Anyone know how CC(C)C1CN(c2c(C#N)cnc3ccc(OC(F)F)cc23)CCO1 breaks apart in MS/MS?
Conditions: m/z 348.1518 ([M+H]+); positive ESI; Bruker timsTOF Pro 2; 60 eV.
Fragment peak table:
ABUNDANT [above 30% of base peak]	168.0689 185.0717 194.0718 195.0795 212.0823
LESS ABUNDANT [5-30%]	167.0610 183.0791 184.0635
CCS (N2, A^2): 179.3
